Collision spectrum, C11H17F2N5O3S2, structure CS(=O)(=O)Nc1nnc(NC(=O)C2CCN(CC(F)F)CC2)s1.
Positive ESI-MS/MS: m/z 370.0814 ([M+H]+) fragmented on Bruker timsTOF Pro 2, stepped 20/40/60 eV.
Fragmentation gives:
质荷比	相对强度 %	归属
176.089	100	C8H12F2NO+
370.082	30	C11H18F2N5O3S2+
148.094	30	C7H12F2N+
158.078	12	C8H10F2N+
120.062	7	C5H8F2N+
118.065	4
94.047	4	C3H6F2N+
195.001	4
138.072	4	C8H9FN+
92.031	3	C3H4F2N+
107.073	2
148.058	2	C6H8F2NO+
Collision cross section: 182.3
